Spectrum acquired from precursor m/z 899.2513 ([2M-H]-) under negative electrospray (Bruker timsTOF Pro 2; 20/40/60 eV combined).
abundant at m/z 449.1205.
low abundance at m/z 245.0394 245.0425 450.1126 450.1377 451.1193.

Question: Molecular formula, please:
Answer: C21H26N2O5S2
Question: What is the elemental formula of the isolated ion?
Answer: C42H51N4O10S4-
Question: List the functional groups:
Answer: amide, sulfonamide, benzene ring, piperidine, thiophene
Question: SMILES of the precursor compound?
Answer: CC1(C)Cc2cccc(OCC(=O)N3CCC(NS(=O)(=O)c4cccs4)CC3)c2O1
